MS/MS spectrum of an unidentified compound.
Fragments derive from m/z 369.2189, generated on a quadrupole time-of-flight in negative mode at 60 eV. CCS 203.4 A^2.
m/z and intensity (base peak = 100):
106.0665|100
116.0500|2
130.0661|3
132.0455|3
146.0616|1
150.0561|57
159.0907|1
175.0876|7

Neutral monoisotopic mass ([M-H]-): 369.2189 + 1.0073 = 370.2262 Da
Elemental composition C22H30N2O3 (+1.4 ppm, RDBE 9), picked from 43 formulas within 10 ppm.
Fragment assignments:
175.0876 C10H11N2O-, loss of C12H18O2
106.0665 C7H8N-, loss of C15H21NO3
Match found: C22H30N2O3 / CC(C)=CC1C(C(=O)Nc2cccc(C(=O)N3CCOCC3)c2C)C1(C)C
